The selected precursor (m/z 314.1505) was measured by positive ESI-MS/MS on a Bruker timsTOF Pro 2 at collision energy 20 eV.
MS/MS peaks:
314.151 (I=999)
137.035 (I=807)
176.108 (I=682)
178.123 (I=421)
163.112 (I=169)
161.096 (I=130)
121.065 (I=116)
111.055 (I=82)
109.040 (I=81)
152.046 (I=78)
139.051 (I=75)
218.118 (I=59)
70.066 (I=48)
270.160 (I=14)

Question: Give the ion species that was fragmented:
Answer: [M+H]+
Question: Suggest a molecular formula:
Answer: C17H19N3O3
Question: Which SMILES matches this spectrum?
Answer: C1(c2ccc(OC)cc2)CCCN1C(=O)Cn1cccnc1=O
